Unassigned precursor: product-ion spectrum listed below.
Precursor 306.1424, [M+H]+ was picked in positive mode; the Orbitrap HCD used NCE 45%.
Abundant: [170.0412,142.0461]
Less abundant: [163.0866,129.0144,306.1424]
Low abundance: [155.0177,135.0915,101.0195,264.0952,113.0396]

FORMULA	C16H17F2N3O
SMILES	C1CCCc2nn(C)c(C(=O)N(C)c3cc(F)ccc3F)c21
